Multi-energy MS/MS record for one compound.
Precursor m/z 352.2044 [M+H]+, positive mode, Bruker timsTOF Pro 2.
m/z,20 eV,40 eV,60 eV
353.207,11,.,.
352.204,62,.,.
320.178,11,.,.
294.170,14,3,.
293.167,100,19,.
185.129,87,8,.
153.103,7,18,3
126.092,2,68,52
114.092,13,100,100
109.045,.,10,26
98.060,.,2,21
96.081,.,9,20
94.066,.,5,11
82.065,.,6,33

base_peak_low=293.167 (C16H22FN2O2+); base_peak_high=114.092 (C6H12NO+)
fragments	320.178 C17H23FN3O2+, 293.167 C16H22FN2O2+, 185.129 C9H17N2O2+, 126.092 C7H12NO+, 114.092 C6H12NO+, 109.045 C7H6F+, 98.060 C5H8NO+, 96.081 C6H10N+
formula	C18H26FN3O3
smiles	CNC(=O)C1(COC)CCCN1CC(=O)N(C)Cc1ccccc1F
